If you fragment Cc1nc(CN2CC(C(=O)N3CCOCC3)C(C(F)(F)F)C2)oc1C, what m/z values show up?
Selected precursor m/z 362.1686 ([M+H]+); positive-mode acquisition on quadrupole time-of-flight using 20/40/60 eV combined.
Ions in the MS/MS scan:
s (30-100%): 110.061 265.116 [C11H16F3N2O2+] 362.169 [C16H23F3N3O3+] | m (5-30%): 100.077 [C5H10NO+] 130.047 150.053 [C6H7F3N+] 253.116 [C10H16F3N2O2+] | w (0-5%): 136.058 138.053 [C5H7F3N+] 152.069 [C6H9F3N+] 166.048 [C6H7F3NO+] 180.063 [C7H9F3NO+] 224.090 [C9H13F3NO2+] 236.091 [C10H13F3NO2+]
Ion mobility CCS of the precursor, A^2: 178.2
